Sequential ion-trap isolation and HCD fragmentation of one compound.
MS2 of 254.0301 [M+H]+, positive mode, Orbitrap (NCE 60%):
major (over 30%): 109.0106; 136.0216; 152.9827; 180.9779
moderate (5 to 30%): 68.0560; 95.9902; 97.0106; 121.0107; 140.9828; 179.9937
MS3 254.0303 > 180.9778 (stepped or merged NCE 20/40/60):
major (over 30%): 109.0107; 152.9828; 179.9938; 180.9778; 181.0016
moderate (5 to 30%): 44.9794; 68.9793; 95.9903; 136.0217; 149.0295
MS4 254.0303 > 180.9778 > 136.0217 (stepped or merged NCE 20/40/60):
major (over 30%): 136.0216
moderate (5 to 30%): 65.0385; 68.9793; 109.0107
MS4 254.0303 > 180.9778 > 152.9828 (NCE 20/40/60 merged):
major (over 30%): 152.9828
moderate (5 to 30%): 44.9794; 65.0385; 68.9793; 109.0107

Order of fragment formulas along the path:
C11H12NO2S2+ -(C3H7NO)-> C8H5OS2+ -(CO)-> C7H5S2+
{"formula": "C11H11NO2S2", "smiles": "CCOC(=O)c1c(-c2cccs2)csc1N"}
